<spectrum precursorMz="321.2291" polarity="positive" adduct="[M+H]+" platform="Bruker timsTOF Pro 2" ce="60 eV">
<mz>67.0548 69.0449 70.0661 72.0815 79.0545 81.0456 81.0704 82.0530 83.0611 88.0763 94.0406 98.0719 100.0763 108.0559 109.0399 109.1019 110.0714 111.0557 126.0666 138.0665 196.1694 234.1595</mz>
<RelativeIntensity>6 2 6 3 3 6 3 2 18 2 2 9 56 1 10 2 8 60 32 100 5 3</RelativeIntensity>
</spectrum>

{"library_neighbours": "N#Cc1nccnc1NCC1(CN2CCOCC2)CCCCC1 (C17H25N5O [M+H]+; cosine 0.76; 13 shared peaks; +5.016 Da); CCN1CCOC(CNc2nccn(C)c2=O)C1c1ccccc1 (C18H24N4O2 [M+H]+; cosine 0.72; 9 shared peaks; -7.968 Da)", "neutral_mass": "320.2212", "formula": "C17H28N4O2", "precursor_ion": "C17H29N4O2+", "fragments": "138.0665 C6H8N3O+; 126.0666 C5H8N3O+; 111.0557 C5H7N2O+; 100.0763 C5H10NO+; 83.0611 C4H7N2+", "rdbe": "6", "groups": "tertiary amine, morpholine", "smiles": "C1CN(CC2(CNc3nccn(C)c3=O)CCCCC2)CCO1"}
